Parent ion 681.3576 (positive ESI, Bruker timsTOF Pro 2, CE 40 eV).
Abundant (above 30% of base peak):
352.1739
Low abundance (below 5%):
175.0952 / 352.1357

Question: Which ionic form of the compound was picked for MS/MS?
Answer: [2M+Na]+
Question: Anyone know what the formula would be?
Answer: C17H23N5O2
Question: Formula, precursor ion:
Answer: C34H46N10NaO4+
Question: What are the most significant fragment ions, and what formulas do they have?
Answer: 352.1739 C17H23N5NaO2+; 175.0952 C7H12N4Na+
Question: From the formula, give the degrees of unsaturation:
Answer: 9
Question: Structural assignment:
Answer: CCOc1ccccc1CNC(=O)N1CCC(c2nnc[nH]2)CC1
